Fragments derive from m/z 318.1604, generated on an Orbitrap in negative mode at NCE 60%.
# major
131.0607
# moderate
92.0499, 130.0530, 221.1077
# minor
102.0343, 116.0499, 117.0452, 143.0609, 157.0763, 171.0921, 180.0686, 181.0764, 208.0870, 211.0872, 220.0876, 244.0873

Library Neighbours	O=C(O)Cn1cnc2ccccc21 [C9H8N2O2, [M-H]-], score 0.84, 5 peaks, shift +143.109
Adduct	[M-H]-
Formula	C20H21N3O
Rdbe	12
Smiles	CC1(C)CC(=O)C2=C(C1)Nc1ccccc1NC2c1ccccn1
